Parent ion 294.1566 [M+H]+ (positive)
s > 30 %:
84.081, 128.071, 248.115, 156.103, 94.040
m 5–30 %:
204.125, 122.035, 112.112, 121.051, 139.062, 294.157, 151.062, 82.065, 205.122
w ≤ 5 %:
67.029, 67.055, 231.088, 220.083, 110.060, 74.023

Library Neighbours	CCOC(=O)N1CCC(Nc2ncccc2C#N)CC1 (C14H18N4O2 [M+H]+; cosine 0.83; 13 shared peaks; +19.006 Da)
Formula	C13H19N5O3
Neutral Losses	C2H6O (ethanol) to 248.115
Smiles	CCOC(=O)N1CCC(NC(=O)c2nccnc2N)CC1
Name	ethyl 4-(3-aminopyrazine-2-amido)piperidine-1-carboxylate
Instrument	Bruker timsTOF Pro 2
Collision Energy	20/40/60 eV combined
Ccs	161.3
